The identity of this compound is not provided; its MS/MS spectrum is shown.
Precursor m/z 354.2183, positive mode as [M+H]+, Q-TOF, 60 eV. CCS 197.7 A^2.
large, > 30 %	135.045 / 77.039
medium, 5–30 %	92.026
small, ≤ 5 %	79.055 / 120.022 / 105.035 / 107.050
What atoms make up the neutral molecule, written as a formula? C21H27N3O2
Suggested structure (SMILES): CCN1CCN(Cc2ccc(NC(=O)c3ccccc3OC)cc2)CC1
